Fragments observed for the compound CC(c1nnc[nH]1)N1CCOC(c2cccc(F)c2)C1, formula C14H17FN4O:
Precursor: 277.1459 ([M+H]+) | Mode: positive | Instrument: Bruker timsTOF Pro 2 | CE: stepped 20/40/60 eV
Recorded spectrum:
mzs = { 96.056,103.055,109.045,123.061,135.048,136.056,138.071,139.098,148.057,150.072,164.088,181.090,182.098,208.114,216.094,277.146 };
intensities = { 61,7,18,7,8,9,7,33,9,23,19,20,60,73,8,100 };
